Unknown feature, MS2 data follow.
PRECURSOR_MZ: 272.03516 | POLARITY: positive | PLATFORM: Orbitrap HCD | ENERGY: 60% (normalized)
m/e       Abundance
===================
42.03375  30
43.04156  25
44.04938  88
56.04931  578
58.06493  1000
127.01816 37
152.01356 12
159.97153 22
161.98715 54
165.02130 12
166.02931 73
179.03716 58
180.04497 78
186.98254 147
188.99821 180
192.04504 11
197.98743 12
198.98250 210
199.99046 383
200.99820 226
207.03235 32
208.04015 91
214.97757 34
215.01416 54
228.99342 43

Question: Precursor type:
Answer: [M+H]+
Question: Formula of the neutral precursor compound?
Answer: C11H11Cl2N3O
Question: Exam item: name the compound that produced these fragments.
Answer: (Rac)-WAY-161503
Question: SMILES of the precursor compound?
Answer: O=C1Nc2cc(Cl)c(Cl)cc2N2CCNCC12
